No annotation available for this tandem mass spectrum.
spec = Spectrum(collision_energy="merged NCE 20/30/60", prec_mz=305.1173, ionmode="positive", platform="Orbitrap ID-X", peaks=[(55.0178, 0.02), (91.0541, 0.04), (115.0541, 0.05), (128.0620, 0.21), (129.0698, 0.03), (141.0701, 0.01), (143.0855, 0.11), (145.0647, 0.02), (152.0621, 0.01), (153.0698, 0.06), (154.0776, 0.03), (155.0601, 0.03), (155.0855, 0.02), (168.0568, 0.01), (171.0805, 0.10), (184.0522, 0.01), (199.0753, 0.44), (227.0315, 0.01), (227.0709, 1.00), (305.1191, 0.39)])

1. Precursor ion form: [M+H]+
2. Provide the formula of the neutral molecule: C20H16O3
3. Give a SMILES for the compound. Cc1coc2cc3oc(=O)c(Cc4ccccc4)c(C)c3cc12
4. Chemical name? 6-benzyl-3,5-dimethyl-7H-furo[3,2-g]chromen-7-one
